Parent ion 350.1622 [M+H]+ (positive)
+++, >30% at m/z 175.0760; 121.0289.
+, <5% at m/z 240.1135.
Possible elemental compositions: C16H28FNO2S2 (+1.1 ppm), C8H22ClF2N9O2 (-1.1 ppm), C13H24ClF4N3O (+1.5 ppm), C15H27NO6S (-2.8 ppm), C19H19N5O2 (+3.0 ppm); 53 CHNOPSFCl formulas within 10 ppm. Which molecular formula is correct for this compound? C19H19N5O2. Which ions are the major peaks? 175.0760 C11H11O2+, 121.0289 C7H5O2+. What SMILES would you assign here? Cc1ccc(-n2nccc2NC(=O)c2ccc(OCC3CC3)cc2)nn1. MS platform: Bruker timsTOF Pro 2. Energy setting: 20 eV. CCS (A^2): 190.6.
